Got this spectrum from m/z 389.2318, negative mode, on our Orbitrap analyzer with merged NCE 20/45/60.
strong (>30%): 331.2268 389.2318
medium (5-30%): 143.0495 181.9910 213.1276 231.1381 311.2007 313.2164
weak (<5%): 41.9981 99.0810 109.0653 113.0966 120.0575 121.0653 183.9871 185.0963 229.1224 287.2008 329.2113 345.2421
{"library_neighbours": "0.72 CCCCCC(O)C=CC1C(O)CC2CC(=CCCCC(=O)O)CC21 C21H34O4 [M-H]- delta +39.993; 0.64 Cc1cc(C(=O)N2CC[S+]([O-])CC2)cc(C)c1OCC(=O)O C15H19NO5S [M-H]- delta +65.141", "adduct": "[M-H]-", "neutral_mass": "390.2406", "formula": "C23H34O5", "fragments": "331.2268 C21H31O3-; 313.2164 C21H29O2-; 213.1276 C15H17O-", "groups": "carboxylic acid, alcohol, benzene ring", "smiles": "C12Cc3c(cccc3OCC(=O)O)CC1C(CCC(O)CCCCC)C(O)C2", "name": "Treprostinil"}
